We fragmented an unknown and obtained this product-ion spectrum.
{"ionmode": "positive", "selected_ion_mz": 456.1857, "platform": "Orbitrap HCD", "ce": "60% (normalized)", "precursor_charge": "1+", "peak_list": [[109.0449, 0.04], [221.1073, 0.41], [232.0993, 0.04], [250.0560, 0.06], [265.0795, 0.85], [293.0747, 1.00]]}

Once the [M+H]+ adduct is accounted for, M = 456.1857 - 1.0073 = 455.1784 Da.
100 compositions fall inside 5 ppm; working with C26H25N5OS (+1.0 ppm; RDBE 17).
What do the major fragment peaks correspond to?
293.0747 C17H13N2OS+, loss of C9H13N3
265.0795 C16H13N2S+, loss of C10H13N3O
250.0560 C15H10N2S+, loss of C11H16N3O
Bond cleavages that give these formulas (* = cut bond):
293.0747 *C(=O)c1cc2c(s1)-c1c(C)nn(-c3ccccc3)c1CC2
265.0795 *c1cc2c(s1)-c1c(C)nn(-c3ccccc3)c1CC2
250.0560 *c1cc2c(s1)-c1c(*)nn(-c3ccccc3)c1CC2
Identity: 1-{8-METHYL-6-PHENYL-4H,5H,6H-THIENO[2,3-E]INDAZOLE-2-CARBONYL}-4-(PYRIDIN-2-YL)PIPERAZINE, C26H25N5OS, structure Cc1nn(-c2ccccc2)c2c1-c1sc(C(=O)N3CCN(c4ccccn4)CC3)cc1CC2.
